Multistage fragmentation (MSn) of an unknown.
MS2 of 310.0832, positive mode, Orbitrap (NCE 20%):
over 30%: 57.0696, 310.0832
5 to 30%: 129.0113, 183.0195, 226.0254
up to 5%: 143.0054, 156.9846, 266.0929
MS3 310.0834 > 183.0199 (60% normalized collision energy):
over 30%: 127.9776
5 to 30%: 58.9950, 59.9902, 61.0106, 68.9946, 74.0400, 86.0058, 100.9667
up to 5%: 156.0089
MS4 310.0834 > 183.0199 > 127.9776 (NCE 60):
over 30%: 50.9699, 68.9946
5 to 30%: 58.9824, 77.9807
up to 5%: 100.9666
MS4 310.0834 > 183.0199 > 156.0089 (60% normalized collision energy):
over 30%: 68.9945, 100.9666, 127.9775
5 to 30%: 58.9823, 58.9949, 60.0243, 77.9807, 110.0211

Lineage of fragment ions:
C11H15F3N3O2S+ -(C6H9NO2)-> C5H6F3N2S+ -(C3H5N)-> C2HF3NS+
C11H15F3N3O2S+ -(C6H9NO2)-> C5H6F3N2S+ -(CHN)-> C4H5F3NS+
By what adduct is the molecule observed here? [M+H]+
Neutral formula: C11H14F3N3O2S
Q: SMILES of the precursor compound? CC(C)(C)C(=O)NC1(C(F)(F)F)N=C2SCCN2C1=O
